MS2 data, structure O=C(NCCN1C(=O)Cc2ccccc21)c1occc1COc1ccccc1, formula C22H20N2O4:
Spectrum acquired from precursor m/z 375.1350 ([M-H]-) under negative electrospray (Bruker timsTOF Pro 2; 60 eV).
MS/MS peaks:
large:
93.035 [C6H5O-]
medium:
116.050 [C8H6N-] 132.045 [C8H6NO-]
small:
131.037 144.044 [C9H6NO-]
